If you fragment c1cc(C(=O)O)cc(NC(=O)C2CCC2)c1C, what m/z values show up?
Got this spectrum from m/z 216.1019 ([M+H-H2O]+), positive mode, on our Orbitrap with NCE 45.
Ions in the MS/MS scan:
large (above 30% of base peak): [55.0540, 160.0752]
medium (5-30%): [79.0538, 117.0569, 106.0647, 132.0801, 188.0702]
